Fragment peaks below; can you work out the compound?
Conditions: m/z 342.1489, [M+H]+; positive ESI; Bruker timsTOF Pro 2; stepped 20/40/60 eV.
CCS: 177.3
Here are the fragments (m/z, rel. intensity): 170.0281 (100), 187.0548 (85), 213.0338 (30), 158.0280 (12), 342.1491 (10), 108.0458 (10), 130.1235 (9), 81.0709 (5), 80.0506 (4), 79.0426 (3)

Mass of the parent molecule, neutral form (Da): 341.1409
What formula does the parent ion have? C15H24N3O4S+
Product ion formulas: 213.0338 C8H9N2O3S+; 170.0281 C7H8NO2S+; 158.0280 C6H8NO2S+
Label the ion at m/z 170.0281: C7H8NO2S+
Going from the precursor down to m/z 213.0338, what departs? C7H15NO
Best-fit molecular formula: C15H23N3O4S
Index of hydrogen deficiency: 6
Identify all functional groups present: methoxy, urea, pyridine
Canonical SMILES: CS(=O)(=O)c1cccnc1CNC(=O)NCC1(COC)CCC1
Library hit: 1-[(3-methanesulfonylpyridin-2-yl)methyl]-3-{[1-(methoxymethyl)cyclobutyl]methyl}urea
